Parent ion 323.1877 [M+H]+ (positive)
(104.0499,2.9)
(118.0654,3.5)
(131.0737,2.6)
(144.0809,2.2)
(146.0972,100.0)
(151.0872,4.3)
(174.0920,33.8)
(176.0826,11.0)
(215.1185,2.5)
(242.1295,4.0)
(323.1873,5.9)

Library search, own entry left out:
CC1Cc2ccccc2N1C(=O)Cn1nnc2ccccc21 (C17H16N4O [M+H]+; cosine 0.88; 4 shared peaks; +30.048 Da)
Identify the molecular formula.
C19H22N4O
Which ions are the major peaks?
176.0826 C9H10N3O+, 174.0920 C11H12NO+, 146.0972 C10H12N+, 118.0654 C8H8N+
Enter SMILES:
O=C(Nc1cnc(CC2CC2)nc1)c1cccc(N2CCCC2)c1
Instrument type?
Bruker timsTOF Pro 2
Energy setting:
40 eV
CCS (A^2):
189.9
